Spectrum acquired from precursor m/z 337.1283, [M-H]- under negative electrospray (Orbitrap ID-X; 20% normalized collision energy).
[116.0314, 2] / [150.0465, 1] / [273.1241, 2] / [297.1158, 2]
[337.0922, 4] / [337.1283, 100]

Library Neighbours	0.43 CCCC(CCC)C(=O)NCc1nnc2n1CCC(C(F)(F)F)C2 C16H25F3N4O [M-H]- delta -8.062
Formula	C16H17F3N4O
Precursor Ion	C16H16F3N4O-
Smiles	Cc1cccc(C(=O)NCc2nnc3n2CCC(C(F)(F)F)C3)c1
Name	3-methyl-N-{[7-(trifluoromethyl)-5H,6H,7H,8H-[1,2,4]triazolo[4,3-a]pyridin-3-yl]methyl}benzamide
